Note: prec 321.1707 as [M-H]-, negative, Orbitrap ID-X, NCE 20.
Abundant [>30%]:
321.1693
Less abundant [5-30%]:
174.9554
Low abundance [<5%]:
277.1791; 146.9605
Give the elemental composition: C18H26O5
Chemical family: Macrolides and analogues
Predicted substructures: lactone; phenol; alcohol; benzene ring
Inferred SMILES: CC1CCCC(O)CCCCCc2cc(O)cc(O)c2C(=O)O1
Common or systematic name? Zeranol
